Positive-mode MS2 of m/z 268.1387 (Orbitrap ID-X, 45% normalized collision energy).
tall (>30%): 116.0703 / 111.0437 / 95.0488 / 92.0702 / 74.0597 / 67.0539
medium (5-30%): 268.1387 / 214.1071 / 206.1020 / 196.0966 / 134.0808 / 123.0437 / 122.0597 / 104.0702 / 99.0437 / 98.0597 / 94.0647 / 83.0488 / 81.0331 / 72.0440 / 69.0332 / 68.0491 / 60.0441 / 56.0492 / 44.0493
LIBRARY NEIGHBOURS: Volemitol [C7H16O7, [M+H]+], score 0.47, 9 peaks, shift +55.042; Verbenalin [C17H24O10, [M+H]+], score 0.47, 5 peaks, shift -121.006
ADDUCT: [M+H]+
CANDIDATE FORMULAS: C11H20ClF2N3 (+0.2 ppm), C10H21NO7 (-1.4 ppm), C9H16F3N5O (+2.7 ppm), C11H22FNO3S (+3.7 ppm), C11H25NO2S2 (-4.7 ppm)
FORMULA: C10H21NO7
FRAGMENTS: 134.0808 C5H12NO3+; 116.0703 C5H10NO2+; 111.0437 C6H7O2+; 92.0702 C3H10NO2+; 74.0597 C3H8NO+
GROUPS: alcohol; secondary amine
SMILES: OCC(CO)NC1CC(O)(CO)C(O)C(O)C1O
NAME: voglibose
